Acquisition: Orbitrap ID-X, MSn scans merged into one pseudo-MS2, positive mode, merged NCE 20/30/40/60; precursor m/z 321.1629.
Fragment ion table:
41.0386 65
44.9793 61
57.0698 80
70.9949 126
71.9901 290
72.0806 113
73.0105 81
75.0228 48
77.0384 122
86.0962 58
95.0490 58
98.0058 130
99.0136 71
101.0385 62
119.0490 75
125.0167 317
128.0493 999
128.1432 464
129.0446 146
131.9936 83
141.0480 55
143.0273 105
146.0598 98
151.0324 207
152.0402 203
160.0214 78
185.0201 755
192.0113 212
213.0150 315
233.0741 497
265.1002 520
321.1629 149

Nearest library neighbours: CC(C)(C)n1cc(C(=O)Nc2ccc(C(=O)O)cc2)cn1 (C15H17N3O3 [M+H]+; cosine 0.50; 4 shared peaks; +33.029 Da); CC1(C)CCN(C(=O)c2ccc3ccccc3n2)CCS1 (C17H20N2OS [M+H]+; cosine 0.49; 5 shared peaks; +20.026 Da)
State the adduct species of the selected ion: [M+H]+
Which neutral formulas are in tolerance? C17H24N2O2S (-0.7 ppm), C15H26FO4P (+1.1 ppm), C14H22F2N2O4 (+2.7 ppm), C25H20 (-2.7 ppm), C12H24F4N2OS (+3.4 ppm); 15 CHNOPSFCl formulas within 5 ppm
Chemical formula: C17H24N2O2S
What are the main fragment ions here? 265.1002 C13H17N2O2S+; 233.0741 C12H13N2OS+; 192.0113 C9H6NO2S+; 128.1432 C8H18N+; 128.0493 C9H6N+; 77.0384 C6H5+; 72.0806 C4H10N+; 57.0698 C4H9+
Diagnostic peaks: 77.0384 = phenyl; 57.0698 = butyl cation
Structure, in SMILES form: CCCCN(CCCC)S(=O)(=O)c1cccc2cccnc12
